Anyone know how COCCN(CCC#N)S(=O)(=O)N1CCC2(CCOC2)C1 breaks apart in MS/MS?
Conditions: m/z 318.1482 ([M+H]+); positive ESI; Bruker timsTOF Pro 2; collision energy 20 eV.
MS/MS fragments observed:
- weak, up to 5%: 86.0616 [C4H8NO+]; 152.0381 [C4H10NO3S+]; 190.0543 [C7H12NO3S+]; 191.0489 [C6H11N2O3S+]
- medium, 5 to 30%: 97.0658 [C6H9O+]; 124.0770 [C7H10NO+]; 277.1225 [C11H21N2O4S+]
- strong, over 30%: 88.0763 [C4H10NO+]; 97.0767 [C5H9N2+]; 126.0917 [C7H12NO+]; 286.1228 [C12H20N3O3S+]; 318.1491 [C13H24N3O4S+]
Ion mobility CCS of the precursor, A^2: 166.8
